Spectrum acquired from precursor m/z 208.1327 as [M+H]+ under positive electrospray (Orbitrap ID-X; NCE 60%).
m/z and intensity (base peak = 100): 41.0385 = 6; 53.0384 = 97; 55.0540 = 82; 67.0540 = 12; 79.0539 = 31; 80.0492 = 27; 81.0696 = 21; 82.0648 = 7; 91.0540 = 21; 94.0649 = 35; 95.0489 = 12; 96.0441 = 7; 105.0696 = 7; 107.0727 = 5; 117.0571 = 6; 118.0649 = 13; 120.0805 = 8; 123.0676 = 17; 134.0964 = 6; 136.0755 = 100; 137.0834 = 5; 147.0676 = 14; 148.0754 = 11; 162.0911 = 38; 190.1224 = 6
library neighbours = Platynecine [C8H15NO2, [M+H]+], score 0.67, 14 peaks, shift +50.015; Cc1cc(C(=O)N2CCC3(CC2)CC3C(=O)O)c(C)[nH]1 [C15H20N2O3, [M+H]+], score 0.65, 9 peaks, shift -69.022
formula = C12H17NO2
fragments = 136.0755 C8H10NO+; 55.0540 C4H7+; 53.0384 C4H5+
name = Ciclopirox
smiles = Cc1cc(C2CCCCC2)n(O)c(=O)c1
